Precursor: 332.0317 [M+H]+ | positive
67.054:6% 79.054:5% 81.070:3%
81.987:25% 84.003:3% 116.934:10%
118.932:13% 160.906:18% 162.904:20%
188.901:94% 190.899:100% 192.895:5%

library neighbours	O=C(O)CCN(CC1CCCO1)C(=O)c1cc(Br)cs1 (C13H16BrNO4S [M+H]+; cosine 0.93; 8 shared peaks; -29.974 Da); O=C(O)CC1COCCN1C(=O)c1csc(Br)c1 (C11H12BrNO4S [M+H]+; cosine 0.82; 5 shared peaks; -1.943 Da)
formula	C13H18BrNO2S
fragments	188.901 C5H2BrOS+, 160.906 C4H2BrS+, 81.987 C4H2S+, 79.054 C6H7+, 67.054 C5H7+
rdbe	5
smiles	O=C(NCCCC1CCCCO1)c1cc(Br)cs1
instrument	Bruker timsTOF Pro 2
collision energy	60 eV
ccs	168.8
